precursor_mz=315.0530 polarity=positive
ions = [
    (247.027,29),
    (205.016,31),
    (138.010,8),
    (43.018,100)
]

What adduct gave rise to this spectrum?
[M+H]+
Which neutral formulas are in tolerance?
C16H11ClN2O3 (-0.3 ppm), C7H12F5N2O4P (+0.8 ppm), C12H15ClF3O2P (+2.2 ppm), C10H14F3N2O2PS (-2.7 ppm), C11H11ClF4N2O2 (+3.8 ppm); 37 CHNOPSFCl formulas within 5 ppm
Which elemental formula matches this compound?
C16H11ClN2O3
Q: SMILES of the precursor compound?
CC(=O)c1nn(-c2ccc(Cl)cc2)cc1C(=O)c1ccco1
Which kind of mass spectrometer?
Orbitrap ID-X
Energy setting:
60% (normalized)
